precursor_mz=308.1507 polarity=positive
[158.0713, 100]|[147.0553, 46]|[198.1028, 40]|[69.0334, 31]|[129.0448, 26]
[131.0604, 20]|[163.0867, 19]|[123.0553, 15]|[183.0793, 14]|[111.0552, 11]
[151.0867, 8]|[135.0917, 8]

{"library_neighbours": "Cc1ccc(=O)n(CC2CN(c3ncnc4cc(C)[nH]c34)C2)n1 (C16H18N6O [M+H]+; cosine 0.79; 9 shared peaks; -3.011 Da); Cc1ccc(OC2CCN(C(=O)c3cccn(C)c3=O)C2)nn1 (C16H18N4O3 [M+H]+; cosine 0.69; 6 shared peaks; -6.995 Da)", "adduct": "[M+H]+", "formula": "C17H17N5O", "precursor_ion": "C17H18N5O+", "fragments": "198.1028 C12H12N3+; 163.0867 C9H11N2O+; 158.0713 C9H8N3+; 147.0553 C8H7N2O+; 131.0604 C8H7N2+; 129.0448 C8H5N2+; 123.0553 C6H7N2O+; 111.0552 C5H7N2O+", "rdbe": "12", "groups": "benzene ring", "smiles": "c1(N2CC(Cn3nc(C)ccc3=O)C2)cnc2ccccc2n1", "name": "6-methyl-2-{[1-(quinoxalin-2-yl)azetidin-3-yl]methyl}-2,3-dihydropyridazin-3-one", "instrument": "Orbitrap ID-X", "collision_energy": "60% (normalized)"}
